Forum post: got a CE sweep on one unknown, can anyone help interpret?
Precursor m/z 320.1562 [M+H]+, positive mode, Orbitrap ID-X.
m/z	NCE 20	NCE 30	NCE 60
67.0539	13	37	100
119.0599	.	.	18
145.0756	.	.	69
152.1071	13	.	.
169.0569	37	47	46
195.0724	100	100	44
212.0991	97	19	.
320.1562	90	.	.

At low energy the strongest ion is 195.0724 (C10H9F2N2+), but at high energy 67.0539 (C5H7+) outgrows it.
1. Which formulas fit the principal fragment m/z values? 212.0991 C10H12F2N3+; 195.0724 C10H9F2N2+; 169.0569 C8H7F2N2+; 152.1071 C9H14NO+; 145.0756 C9H9N2+; 119.0599 C7H7N2+; 67.0539 C5H7+
2. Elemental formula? C17H19F2N3O
3. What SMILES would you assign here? CC(NC(=O)CC1C=CCC1)c1nc2ccccc2n1C(F)F
